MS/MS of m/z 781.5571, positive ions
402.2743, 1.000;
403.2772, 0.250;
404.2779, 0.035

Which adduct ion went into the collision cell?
[2M+Na]+
Suggest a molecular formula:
C21H37N3O3
Precursor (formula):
C42H74N6NaO6+
From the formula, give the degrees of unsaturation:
5
MS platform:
Bruker timsTOF Pro 2
Which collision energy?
40 eV
CCS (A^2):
286.5
